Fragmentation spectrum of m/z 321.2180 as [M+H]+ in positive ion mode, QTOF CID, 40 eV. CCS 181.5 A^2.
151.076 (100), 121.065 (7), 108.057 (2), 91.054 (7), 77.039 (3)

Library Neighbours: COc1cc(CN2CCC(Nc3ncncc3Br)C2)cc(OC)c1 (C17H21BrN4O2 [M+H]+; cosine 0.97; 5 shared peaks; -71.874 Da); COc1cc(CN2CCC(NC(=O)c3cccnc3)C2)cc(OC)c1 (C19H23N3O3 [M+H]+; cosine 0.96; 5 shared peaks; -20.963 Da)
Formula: C18H28N2O3
Fragments: 151.076 C9H11O2+, 121.065 C8H9O+, 91.054 C7H7+, 77.039 C6H5+
Rdbe: 6
Groups: amide; methoxy; tertiary amine; benzene ring; pyrrolidine
Smiles: COc1cc(CN2CCC(NC(=O)C(C)(C)C)C2)cc(OC)c1
Name: N-{1-[(3,5-dimethoxyphenyl)methyl]pyrrolidin-3-yl}-2,2-dimethylpropanamide
